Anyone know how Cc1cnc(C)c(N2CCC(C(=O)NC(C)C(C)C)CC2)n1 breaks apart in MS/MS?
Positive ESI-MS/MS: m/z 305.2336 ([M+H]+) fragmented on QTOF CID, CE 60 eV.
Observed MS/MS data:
strong (>30%): 82.0657 [C5H8N+] 107.0612 [C6H7N2+] 109.0768 [C6H9N2+] 136.0877 [C7H10N3+]
medium (5-30%): 80.0499 [C5H6N+] 94.0661 [C6H8N+] 95.0611 [C5H7N2+] 120.0819 [C8H10N+] 121.0770 [C7H9N2+] 124.0871 [C6H10N3+] 133.0760 [C8H9N2+] 147.0928 [C9H11N2+] 148.0878 [C8H10N3+] 150.1031 [C8H12N3+] 162.1033 [C9H12N3+] 176.1187 [C10H14N3+]
